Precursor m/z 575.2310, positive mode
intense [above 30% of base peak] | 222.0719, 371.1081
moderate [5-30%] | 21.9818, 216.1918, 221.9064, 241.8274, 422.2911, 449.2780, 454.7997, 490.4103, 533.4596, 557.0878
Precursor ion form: [2M+Na]+. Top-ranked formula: C13H16N4O3. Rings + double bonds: 8. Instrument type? Bruker timsTOF Pro 2. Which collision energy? 20 eV. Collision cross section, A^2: 219.9.
